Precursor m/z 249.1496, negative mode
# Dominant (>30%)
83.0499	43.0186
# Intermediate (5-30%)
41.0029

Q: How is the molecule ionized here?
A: [M-H]-
Q: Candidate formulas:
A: C15H22O3 (-0.1 ppm), C13H24F2S (+0.8 ppm), C10H23ClN4O (+3.3 ppm); 6 CHNOPSFCl formulas within 5 ppm
Q: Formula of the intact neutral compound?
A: C15H22O3
Q: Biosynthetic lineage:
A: Terpenoids; Sesquiterpenoids
Q: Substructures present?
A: carboxylic acid, alcohol
Q: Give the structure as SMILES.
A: C=C(C(=O)O)C1CC2=C(C)CCCC2(C)CC1O
Q: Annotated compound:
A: 2-[(2R,3S,4aR)-3-hydroxy-4a,8-dimethyl-2,3,4,5,6,7-hexahydro-1H-naphthalen-2-yl]prop-2-enoic acid
Q: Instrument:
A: Orbitrap ID-X
Q: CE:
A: 60% (normalized)
